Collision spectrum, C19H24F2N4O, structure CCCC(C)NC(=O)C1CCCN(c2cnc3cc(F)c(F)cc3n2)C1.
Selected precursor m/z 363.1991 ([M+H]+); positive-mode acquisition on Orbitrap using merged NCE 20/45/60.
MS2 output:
large (above 30% of base peak): 363.199 [C19H25F2N4O+], 248.099 [C13H12F2N3+], 67.054 [C5H7+] | medium (5-30%): 276.095 [C14H12F2N3O+], 275.111 [C14H13F2N4+], 258.084 [C14H10F2N3+], 220.068 [C11H8F2N3+], 194.052 [C9H6F2N3+], 183.036, 94.065 [C6H8N+], 53.039 [C4H5+], 42.034 [C2H4N+]
